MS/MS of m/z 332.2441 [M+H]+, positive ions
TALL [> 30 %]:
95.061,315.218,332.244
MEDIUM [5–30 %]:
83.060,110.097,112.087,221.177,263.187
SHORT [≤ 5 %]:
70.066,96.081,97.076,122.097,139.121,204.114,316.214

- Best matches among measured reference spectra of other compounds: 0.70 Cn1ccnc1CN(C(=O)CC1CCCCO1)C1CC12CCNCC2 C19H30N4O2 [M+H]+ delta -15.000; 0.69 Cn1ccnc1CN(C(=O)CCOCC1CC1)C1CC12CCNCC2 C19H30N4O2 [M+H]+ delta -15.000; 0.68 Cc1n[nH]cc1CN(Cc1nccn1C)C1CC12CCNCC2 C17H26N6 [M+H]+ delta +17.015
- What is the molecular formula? C18H29N5O
- Which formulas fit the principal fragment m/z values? 315.218 C18H27N4O+, 263.187 C14H23N4O+, 221.177 C12H21N4+, 204.114 C11H14N3O+, 112.087 C5H10N3+, 110.097 C7H12N+, 95.061 C5H7N2+, 83.060 C4H7N2+
- In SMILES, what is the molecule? Cn1ccnc1CN(C(=O)CC1(N)CCC1)C1CC12CCNCC2
- MS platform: Bruker timsTOF Pro 2
- Collision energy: stepped 20/40/60 eV
- Collision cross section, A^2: 180.4
